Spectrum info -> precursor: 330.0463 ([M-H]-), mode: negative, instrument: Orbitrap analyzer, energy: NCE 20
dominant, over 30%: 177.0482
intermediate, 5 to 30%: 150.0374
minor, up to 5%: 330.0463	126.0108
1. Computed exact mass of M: 331.0546
2. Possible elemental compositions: C17H9N5OS (+2.4 ppm), C16H14ClN3OS (-3.1 ppm), C15H11FN3O3P (+4.1 ppm), C9H14FNO11 (-4.6 ppm); 42 CHNOPSFCl formulas within 5 ppm
3. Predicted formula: C16H14ClN3OS
4. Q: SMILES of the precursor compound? N#Cc1c(NC(=O)Nc2cccc(Cl)c2)sc2c1CCCC2
